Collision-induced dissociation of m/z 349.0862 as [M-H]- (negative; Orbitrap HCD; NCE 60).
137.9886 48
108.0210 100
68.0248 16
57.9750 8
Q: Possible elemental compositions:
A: C16H18N2O5S (-0.5 ppm), C13H22ClF3O3S (+1.3 ppm), C12H22F3O4PS (+1.8 ppm), C24H14O3 (-2.3 ppm), C17H20ClN2O2P (-4.6 ppm); 56 CHNOPSFCl formulas within 5 ppm
Q: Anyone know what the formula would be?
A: C16H18N2O5S
Q: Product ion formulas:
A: 108.0210 C6H4O2-
Q: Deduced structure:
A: CCOC(=O)Cc1csc(NC(=O)COc2ccc(OC)cc2)n1
